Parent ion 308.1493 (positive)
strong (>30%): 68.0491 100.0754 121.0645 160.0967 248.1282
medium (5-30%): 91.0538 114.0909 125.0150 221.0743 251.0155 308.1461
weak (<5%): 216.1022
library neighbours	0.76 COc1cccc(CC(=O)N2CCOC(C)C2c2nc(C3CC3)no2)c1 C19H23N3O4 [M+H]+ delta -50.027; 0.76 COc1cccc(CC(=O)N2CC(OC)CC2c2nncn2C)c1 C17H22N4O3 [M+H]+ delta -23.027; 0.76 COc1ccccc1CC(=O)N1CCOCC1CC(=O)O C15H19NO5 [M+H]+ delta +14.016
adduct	[M+H]+
neutral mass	307.1420
candidate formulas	C12H17F4N5 (0.0 ppm), C16H21NO5 (+0.2 ppm), C14H23F2NO2S (+0.9 ppm); 12 CHNOPSFCl formulas within 5 ppm
formula	C16H21NO5
diagnostic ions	91.0538 = benzyl/tropylium
groups	ester; amide; methoxy; benzene ring; pyrrolidine
smiles	COC(=O)C1CC(OC)CN1C(=O)Cc1cccc(OC)c1
instrument	Orbitrap ID-X
collision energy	merged NCE 20/30/60
